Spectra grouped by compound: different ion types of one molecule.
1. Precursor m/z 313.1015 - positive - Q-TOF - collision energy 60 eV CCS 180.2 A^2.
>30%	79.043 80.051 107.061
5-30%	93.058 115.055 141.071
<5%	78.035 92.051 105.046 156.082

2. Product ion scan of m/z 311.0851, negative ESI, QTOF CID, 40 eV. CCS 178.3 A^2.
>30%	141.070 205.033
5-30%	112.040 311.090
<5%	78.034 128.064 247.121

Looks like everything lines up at 312.0942 from 313.1015 as [M+H]+, 312.0924 from 311.0851 as [M-H]- neutral.
FORMULA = C17H16N2O2S
FRAGMENTS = from the [M-H]- precursor, 205.033 C11H9O2S-; 128.064 C10H8-; 78.034 C5H4N-
SMILES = c1ncccc1CNS(=O)(=O)c1ccc2cc(C)ccc2c1
NAME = 6-methyl-N-[(pyridin-3-yl)methyl]naphthalene-2-sulfonamide
